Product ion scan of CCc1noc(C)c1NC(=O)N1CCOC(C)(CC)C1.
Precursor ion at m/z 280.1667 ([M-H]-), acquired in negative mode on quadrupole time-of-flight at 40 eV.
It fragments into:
m/z | intensidad | asignación
98.0241 | 22 | C4H4NO2-
108.0560 | 64 | C5H6N3-
109.0397 | 100 | C5H5N2O-
234.1042 | 5 | 
